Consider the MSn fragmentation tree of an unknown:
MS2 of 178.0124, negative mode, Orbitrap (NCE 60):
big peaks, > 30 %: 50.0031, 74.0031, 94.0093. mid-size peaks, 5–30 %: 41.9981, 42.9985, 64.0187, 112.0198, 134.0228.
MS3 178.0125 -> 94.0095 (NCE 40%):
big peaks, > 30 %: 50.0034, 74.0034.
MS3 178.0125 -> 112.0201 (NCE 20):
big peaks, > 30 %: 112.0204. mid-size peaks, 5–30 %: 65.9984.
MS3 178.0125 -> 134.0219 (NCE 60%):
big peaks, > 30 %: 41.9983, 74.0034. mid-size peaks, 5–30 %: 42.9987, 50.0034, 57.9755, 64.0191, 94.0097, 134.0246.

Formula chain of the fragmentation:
C6H3F3NO2- -(CH2F2O2)-> C5HFN-
C6H3F3NO2- -(CF2O)-> C5H3FNO-
C6H3F3NO2- -(CO2)-> C5H3F3N-
1. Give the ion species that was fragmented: [M-H]-
2. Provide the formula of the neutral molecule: C6H4F3NO2
3. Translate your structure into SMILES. O=C(O)c1ccc(C(F)(F)F)[nH]1
4. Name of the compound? 5-(Trifluoromethyl)-1H-pyrrole-2-carboxylic acid
